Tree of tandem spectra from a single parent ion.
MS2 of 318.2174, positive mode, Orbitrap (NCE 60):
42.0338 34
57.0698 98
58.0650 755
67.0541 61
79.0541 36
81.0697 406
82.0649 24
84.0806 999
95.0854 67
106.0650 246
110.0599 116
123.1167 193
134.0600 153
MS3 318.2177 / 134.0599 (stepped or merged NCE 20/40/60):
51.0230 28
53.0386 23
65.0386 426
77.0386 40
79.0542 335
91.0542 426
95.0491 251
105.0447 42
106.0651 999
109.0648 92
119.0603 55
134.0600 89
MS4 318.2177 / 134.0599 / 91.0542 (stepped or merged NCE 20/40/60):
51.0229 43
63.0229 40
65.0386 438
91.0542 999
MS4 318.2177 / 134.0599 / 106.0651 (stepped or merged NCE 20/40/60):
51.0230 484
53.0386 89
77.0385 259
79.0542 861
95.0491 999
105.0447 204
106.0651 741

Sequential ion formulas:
C18H28N3O2+, minus C10H20N2O gives C8H8NO+, minus CHNO gives C7H7+
C18H28N3O2+, minus C10H20N2O gives C8H8NO+, minus CO gives C7H8N+
ADDUCT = [M+H]+
FORMULA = C18H27N3O2
SMILES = Cc1ccc(NC(=O)C(=O)NC2CC(C)(C)NC(C)(C)C2)cc1
